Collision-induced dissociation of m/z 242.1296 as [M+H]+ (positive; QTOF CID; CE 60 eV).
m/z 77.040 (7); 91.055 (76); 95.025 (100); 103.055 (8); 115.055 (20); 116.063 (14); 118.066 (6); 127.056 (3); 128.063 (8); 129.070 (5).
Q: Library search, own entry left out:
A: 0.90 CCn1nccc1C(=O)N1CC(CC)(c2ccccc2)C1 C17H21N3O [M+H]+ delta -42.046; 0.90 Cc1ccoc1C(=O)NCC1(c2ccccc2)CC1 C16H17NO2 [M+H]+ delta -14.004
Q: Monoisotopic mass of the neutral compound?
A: 241.1215
Q: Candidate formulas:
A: C14H15N3O (+3.4 ppm), C12H20NO2P (-3.5 ppm), C8H17F2N3O3 (-6.1 ppm), C7H12FN9 (+9.8 ppm); 11 CHNOPSFCl formulas within 10 ppm
Q: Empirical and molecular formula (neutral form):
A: C14H15N3O
Q: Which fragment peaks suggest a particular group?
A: 77.040 = phenyl
Q: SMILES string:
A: O=C(NCC1(c2ccccc2)CC1)c1cc[nH]n1
